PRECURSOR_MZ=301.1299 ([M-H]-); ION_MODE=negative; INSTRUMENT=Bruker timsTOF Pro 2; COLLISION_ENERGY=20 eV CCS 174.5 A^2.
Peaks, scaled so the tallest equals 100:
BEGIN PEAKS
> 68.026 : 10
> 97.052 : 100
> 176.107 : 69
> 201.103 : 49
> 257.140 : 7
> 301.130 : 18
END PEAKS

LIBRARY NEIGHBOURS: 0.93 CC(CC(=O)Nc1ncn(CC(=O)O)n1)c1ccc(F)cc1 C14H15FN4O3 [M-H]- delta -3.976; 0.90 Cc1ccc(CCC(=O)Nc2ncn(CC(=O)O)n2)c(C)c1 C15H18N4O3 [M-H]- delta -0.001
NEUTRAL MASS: 302.1379
FORMULA: C15H18N4O3
FRAGMENTS: 176.107 C11H14NO-; 97.052 C3H5N4-; 68.026 C2H2N3-
RDBE: 9
GROUPS: carboxylic acid, amide, benzene ring
SMILES: n1(CC(=O)O)cnc(NC(=O)CC(C)(C)c2ccccc2)n1
